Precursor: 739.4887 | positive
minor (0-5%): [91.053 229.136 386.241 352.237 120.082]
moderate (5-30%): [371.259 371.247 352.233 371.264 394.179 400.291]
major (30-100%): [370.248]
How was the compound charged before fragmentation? [2M+H]+
What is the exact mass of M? 369.2416
Q: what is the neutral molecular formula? C22H31N3O2
Diagnostic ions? 91.053 = benzyl/tropylium
Note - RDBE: 9
Q: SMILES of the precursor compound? CC1(O)CC2CC1CC2NC(=O)NC1C2CCC1N(Cc1ccccc1)C2
Instrument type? Bruker timsTOF Pro 2
Collision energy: 60 eV
Collision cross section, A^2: 272.6
